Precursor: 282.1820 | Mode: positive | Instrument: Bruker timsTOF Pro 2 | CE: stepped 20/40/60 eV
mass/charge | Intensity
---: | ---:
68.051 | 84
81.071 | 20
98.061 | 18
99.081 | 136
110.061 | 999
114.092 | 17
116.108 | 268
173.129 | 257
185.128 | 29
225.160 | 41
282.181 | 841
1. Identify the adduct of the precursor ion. [M+H]+
2. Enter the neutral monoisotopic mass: 281.1739
3. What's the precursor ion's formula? C14H24N3O3+
4. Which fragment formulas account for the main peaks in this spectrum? 173.129 C8H17N2O2+; 116.108 C6H14NO+; 110.061 C6H8NO+; 99.081 C6H11O+; 68.051 C4H6N+
5. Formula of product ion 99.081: C6H11O+
6. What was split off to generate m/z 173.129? C6H7NO
7. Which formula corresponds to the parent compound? C14H23N3O3
8. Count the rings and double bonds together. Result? 5
9. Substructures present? urea
10. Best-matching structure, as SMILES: Cc1noc(C)c1CN(C)C(=O)NC(C)C1CCCO1
